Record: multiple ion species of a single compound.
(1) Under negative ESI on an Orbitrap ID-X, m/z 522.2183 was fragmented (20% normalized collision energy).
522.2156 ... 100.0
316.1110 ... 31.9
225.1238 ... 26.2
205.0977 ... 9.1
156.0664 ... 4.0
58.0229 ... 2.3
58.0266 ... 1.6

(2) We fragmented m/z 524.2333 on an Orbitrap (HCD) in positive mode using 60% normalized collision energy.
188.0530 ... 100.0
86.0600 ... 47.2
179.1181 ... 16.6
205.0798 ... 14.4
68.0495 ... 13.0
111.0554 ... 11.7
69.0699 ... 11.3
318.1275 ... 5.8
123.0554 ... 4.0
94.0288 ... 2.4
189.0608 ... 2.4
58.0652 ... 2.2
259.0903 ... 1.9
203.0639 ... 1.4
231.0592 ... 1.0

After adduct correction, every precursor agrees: 523.2256 from 522.2183 as [M-H]-, 523.2260 from 524.2333 as [M+H]+.
formula	C27H33N5O4S
fragments	from the [M+H]+ precursor, 205.0798 C11H13N2S+, 188.0530 C11H10NS+, 179.1181 C10H15N2O+, 86.0600 C4H8NO+, 68.0495 C4H6N+
smiles	c1cc(CNC(=O)C2CC(O)CN2C(=O)C(NC(=O)C2(C#N)CC2)C(C)(C)C)ccc1-c1scnc1C
